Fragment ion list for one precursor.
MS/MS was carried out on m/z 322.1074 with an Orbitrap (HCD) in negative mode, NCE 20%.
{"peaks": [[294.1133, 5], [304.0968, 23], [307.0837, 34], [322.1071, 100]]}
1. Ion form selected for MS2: [M]-
2. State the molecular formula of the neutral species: C19H16NO4+
3. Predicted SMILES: COc1cc2c(cc1O)CC[n+]1cc3c4c(ccc3cc1-2)OCO4
4. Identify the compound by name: Groenlandicine
5. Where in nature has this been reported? Coptis trifolia, Coptis japonica
